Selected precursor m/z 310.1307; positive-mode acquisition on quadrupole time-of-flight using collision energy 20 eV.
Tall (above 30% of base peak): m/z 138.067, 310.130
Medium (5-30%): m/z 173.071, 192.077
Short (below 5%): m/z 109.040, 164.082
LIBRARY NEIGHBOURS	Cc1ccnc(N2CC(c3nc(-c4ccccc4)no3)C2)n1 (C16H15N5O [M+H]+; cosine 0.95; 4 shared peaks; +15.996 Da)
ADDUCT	[M+H]+
NEUTRAL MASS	309.1226
FORMULA	C16H15N5O2
PRECURSOR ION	C16H16N5O2+
FRAGMENTS	173.071 C10H9N2O+, 164.082 C8H10N3O+, 138.067 C6H8N3O+
SMILES	COc1ccnc(N2CC(c3nc(-c4ccccc4)no3)C2)n1
NAME	4-methoxy-2-[3-(3-phenyl-1,2,4-oxadiazol-5-yl)azetidin-1-yl]pyrimidine
